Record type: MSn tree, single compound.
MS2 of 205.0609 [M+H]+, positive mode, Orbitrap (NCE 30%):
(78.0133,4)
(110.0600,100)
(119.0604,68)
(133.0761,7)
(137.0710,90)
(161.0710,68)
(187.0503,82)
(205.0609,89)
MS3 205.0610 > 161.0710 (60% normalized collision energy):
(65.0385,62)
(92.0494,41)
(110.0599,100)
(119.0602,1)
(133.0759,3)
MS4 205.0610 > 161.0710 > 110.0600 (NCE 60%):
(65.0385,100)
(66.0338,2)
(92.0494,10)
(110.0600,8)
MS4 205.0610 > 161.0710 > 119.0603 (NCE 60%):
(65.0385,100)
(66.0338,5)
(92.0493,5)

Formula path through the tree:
C10H9N2O3+ -(CO2)-> C9H9N2O+ -(C3HN)-> C6H8NO+
C10H9N2O3+ -(CO2)-> C9H9N2O+ -(C2H2O)-> C7H7N2+
Which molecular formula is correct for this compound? C10H8N2O3
Best-matching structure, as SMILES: Cc1ccc2ncc(C(=O)O)c(=O)n2c1
